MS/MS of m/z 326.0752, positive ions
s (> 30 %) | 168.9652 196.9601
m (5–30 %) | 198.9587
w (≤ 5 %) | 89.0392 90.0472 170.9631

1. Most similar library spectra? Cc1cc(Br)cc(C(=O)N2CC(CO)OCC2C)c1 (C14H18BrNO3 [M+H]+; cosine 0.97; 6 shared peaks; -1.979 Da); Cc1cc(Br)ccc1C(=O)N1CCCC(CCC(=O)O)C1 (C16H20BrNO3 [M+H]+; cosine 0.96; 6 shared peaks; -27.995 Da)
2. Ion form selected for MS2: [M+H]+
3. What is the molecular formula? C15H20BrNO2
4. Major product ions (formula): 196.9601 C8H6BrO+, 168.9652 C7H6Br+
5. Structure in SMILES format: Cc1cc(Br)cc(C(=O)N2CCC(C)(CO)CC2)c1
6. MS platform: Bruker timsTOF Pro 2
7. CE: 40 eV
8. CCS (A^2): 171.3
